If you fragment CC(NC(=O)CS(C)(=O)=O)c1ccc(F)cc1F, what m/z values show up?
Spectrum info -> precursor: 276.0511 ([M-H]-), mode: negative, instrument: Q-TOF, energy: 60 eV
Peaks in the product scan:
63.964  7 (O2S-); 77.978  100 (CH2O2S-); 93.001  84 (C2H5O2S-)
